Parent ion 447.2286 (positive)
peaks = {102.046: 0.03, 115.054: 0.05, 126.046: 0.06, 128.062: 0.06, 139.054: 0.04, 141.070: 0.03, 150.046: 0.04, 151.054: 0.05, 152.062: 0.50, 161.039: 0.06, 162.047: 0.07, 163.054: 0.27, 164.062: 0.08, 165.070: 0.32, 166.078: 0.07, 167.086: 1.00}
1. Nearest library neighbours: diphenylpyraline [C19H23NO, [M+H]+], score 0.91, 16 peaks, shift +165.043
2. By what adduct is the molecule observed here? [M+H]+
3. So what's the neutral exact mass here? 446.2206
4. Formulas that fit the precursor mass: C16H35FN4O7S (+0.6 ppm), C27H30N2O4 (+1.7 ppm), C15H33F3N8S2 (-1.9 ppm), C18H35N6O3PS (-3.5 ppm), C19H41Cl2N2O3P (-4.2 ppm); 69 CHNOPSFCl formulas within 5 ppm
5. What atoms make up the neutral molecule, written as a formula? C27H30N2O4
6. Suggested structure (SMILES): c1ccccc1-c1ccc(CN2C(=O)C(CC(=O)NC)C3(C(=O)OCC)CCCC=C23)cc1
7. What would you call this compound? Fumarate hydratase-IN-1
8. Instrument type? Orbitrap ID-X, MSn scans merged into one pseudo-MS2
9. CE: NCE 20/30/40/60 merged
